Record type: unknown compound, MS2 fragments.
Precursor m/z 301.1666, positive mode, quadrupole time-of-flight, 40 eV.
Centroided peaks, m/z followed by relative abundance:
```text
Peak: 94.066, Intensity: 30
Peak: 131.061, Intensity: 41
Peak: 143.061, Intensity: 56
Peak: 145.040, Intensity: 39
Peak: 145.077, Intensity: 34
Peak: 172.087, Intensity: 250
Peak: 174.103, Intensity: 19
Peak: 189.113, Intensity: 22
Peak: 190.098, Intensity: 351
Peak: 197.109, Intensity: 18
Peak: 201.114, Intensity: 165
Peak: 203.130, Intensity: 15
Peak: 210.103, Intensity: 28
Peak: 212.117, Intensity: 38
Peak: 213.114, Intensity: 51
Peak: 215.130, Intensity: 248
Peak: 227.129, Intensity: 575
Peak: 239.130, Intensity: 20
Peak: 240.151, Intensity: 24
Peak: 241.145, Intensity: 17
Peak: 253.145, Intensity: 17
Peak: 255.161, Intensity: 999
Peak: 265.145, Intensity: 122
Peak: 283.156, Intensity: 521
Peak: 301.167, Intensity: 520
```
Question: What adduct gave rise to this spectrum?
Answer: [M+H]+
Question: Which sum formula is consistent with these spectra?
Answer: C16H20N4O2
Question: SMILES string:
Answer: CN(C)c1nc(N2CCCC(C(=O)O)C2)nc2ccccc12
